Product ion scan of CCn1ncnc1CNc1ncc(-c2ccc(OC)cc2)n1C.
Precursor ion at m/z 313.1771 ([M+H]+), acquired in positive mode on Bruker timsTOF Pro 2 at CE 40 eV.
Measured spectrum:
70.040   3; 98.072   4; 131.073   2; 147.068   6; 162.092   13; 173.095   3; 175.087   5; 188.090   16; 201.090   13; 203.105   6; 216.114   100
